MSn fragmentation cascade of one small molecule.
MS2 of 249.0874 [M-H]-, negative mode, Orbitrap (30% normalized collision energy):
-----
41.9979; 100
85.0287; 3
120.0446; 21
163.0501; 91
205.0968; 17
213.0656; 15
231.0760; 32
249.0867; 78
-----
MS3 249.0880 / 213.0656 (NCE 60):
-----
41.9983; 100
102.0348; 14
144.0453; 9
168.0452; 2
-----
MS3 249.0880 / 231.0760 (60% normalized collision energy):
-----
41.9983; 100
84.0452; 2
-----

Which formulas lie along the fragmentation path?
C12H13N2O4-, minus H4O2 gives C12H9N2O2-
C12H13N2O4-, minus H2O gives C12H11N2O3-
FORMULA	C12H14N2O4
SMILES	C(=O)(O)CCCNC(=O)c1cccc(C(N)=O)c1
